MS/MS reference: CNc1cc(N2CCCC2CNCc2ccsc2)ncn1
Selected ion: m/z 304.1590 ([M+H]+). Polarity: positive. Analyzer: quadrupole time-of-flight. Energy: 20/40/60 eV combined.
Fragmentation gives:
'109.0774','19' [C6H9N2+] '149.0961','16' [C8H11N3+] '163.0959','14' [C8H11N4+] '163.1198','16' '191.1298','100' [C10H15N4+] '304.1590','80' [C15H22N5S+]
Ion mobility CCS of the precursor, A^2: 169.3
